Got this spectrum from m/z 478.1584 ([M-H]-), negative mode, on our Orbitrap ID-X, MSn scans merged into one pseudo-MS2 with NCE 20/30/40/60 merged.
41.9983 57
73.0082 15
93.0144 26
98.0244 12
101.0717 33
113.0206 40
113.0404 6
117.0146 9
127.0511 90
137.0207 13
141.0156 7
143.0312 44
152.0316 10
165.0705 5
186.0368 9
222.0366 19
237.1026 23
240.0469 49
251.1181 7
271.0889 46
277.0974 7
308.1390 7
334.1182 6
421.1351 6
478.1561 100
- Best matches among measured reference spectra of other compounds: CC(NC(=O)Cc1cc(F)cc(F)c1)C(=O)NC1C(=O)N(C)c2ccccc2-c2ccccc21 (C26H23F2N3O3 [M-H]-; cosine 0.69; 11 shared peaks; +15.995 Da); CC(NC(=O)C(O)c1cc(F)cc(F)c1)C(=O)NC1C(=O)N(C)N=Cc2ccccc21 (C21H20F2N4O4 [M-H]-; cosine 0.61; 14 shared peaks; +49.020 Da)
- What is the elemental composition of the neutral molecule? C26H23F2N3O4
- Which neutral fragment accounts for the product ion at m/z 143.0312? C19H17N3O3
- Diagnostic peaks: 41.9983 = cyanate
- What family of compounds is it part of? Amino acids, peptides, and analogues
- Top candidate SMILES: c12ccccc1C(NC(=O)C(C)NC(=O)C(O)c1cc(F)cc(F)c1)C(=O)N(C)c1ccccc1-2
